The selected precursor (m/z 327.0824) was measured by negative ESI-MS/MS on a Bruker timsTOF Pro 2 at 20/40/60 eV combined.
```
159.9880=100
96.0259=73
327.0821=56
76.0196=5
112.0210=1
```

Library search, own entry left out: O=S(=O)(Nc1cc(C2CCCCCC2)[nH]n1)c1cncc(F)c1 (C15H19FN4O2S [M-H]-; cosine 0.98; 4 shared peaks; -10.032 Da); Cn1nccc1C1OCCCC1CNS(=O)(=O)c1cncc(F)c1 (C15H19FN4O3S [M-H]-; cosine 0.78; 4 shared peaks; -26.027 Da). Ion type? [M-H]-. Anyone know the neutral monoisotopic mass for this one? 328.0893. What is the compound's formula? C14H17FN2O4S. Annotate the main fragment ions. 159.9880 C5H3FNO2S-; 96.0259 C5H3FN-; 76.0196 C5H2N-. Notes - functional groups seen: carboxylic acid, sulfonamide, pyridine, pyrrolidine, aryl fluoride. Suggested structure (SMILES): O=S(=O)(c1cncc(F)c1)N1C(C(=O)O)CC2CCCCC21. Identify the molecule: 1-[(5-fluoropyridin-3-yl)sulfonyl]-octahydro-1H-indole-2-carboxylic acid.
